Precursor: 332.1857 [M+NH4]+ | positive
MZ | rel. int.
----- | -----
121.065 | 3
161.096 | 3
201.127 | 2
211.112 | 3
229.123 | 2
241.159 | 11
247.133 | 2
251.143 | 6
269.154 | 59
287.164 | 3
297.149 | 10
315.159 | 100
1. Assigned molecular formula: C19H22O4
2. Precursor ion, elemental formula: C19H26NO4+
3. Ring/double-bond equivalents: 9
4. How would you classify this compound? Prenol lipids / Diterpenoids
5. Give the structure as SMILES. CC1=CC(=O)CC2C1CCC(C)C21COC(c2ccoc2)C1=O
6. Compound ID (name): cis-Dehydrocrotonin
7. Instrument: Orbitrap ID-X
8. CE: 20% (normalized)
